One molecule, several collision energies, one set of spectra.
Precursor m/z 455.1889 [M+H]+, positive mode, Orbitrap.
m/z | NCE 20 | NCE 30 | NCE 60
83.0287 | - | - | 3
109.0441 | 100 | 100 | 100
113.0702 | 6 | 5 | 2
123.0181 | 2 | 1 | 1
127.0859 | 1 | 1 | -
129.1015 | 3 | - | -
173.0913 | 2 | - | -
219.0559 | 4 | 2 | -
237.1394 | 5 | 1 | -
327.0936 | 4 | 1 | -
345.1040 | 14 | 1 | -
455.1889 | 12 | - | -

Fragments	109.0441 C7H6F+
Formula	C24H24F2N4O3
Smiles	c1cc(Cn2cc(C(=O)N3CCN(C(C)=O)CC3)c(OCc3ccc(F)cc3)n2)ccc1F
